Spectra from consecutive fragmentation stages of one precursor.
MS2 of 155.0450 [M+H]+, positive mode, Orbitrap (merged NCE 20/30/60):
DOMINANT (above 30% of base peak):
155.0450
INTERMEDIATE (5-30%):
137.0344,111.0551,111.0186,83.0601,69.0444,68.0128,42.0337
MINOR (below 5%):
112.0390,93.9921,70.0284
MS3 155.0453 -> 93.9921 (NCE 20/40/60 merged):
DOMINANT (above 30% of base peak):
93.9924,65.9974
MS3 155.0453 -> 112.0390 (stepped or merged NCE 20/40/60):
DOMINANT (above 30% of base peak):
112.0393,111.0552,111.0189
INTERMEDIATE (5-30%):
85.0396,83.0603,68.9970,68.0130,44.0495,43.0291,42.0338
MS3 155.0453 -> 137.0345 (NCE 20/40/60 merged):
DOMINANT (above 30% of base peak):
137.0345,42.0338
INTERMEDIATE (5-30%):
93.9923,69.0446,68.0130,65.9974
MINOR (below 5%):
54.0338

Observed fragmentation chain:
C6H7N2O3+ -(C2H7NO)-> C4NO2+
C6H7N2O3+ -(CHNO)-> C5H6NO2+
C6H7N2O3+ -(H2O)-> C6H5N2O2+
- Which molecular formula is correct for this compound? C6H6N2O3
- SMILES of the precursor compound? O=C(O)c1cnn2c1OCC2
